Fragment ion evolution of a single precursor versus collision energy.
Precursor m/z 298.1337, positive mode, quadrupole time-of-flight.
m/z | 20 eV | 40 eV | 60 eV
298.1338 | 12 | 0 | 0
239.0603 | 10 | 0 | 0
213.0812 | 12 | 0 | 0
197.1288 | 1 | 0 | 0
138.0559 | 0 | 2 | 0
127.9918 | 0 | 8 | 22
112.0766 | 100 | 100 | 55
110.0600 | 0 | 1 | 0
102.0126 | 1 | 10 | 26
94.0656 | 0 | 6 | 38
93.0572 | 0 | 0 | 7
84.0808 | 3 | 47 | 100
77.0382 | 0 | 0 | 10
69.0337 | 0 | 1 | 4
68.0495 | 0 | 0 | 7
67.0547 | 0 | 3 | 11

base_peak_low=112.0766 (C6H10NO+); base_peak_high=84.0808 (C5H10N+)
adduct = [M+H]+
formula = C12H19N5O2S
smiles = CC(C)NC(=O)N1CCC(C(=O)Nc2nncs2)CC1
